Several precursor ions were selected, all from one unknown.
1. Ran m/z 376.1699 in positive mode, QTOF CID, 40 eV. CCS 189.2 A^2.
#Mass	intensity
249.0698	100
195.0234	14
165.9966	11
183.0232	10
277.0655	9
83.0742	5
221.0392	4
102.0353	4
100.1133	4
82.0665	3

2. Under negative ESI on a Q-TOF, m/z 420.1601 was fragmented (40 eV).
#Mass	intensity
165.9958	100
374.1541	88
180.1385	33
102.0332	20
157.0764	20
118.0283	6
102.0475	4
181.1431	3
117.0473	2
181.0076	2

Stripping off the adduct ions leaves 375.1626 from 376.1699 as [M+H]+, 375.1619 from 420.1601 as [M+HCOO]-.
formula: C19H25N3O3S
fragments: from the [M+H]+ precursor, 277.0655 C13H13N2O3S+; 249.0698 C12H13N2O2S+; 165.9966 C7H4NO2S+; 102.0353 C7H4N+; 83.0742 C5H9N+
smiles: N#Cc1ccccc1S(=O)(=O)N1CCCC(C(=O)NC2CCCCC2)C1
